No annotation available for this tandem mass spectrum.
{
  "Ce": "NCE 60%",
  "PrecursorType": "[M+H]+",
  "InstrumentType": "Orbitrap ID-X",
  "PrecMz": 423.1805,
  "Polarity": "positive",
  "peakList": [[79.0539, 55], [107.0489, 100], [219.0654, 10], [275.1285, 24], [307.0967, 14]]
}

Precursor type [M+H]+; M(neutral) = 423.1805 - 1.0073 = 422.1732 Da.
Filtering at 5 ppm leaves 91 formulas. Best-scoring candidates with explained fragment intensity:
C25H26O6 +0.7 ppm, 100%
C18H26N6O4S -0.9 ppm, 100%
C23H28F2O3S +1.2 ppm, 100%
Rather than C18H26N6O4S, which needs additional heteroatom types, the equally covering C25H26O6 is selected (+0.7 ppm, RDBE 13).
My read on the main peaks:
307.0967 C19H15O4+, loss of C6H12O2
275.1285 C16H19O4+, loss of C9H8O2
219.0654 C12H11O4+, loss of C13H16O2
79.0539 C6H7+, loss of C19H20O6
Structural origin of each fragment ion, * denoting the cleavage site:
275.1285 *c1c2c(c(O)c3c1OC(C)C(C)C3=O)C=CC(C)(C)O2
79.0539 *c1ccccc1
Output: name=3-[(7S,8S)-5-hydroxy-2,2,7,8-tetramethyl-6-oxo-7,8-dihydropyrano[3,2-g]chromen-10-yl]-3-phenylpropanoic acid; formula=C25H26O6; smiles=CC1Oc2c(c(O)c3c(c2C(CC(=O)O)c2ccccc2)OC(C)(C)C=C3)C(=O)C1C
Biosynthetic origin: Shikimates and Phenylpropanoids; Coumarins; Pyranocoumarins
From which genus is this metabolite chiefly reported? Calophyllum
